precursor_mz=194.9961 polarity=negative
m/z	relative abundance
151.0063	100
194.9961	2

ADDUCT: [M-H]-
FORMULA: C8H5ClN2O2
NEUTRAL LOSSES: CO2 (carbon dioxide) to 151.0063
GROUPS: carboxylic acid, benzene ring, pyrazole, aryl chloride
SMILES: O=C(O)c1n[nH]c2ccc(Cl)cc12
INSTRUMENT: Orbitrap ID-X
COLLISION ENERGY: NCE 20
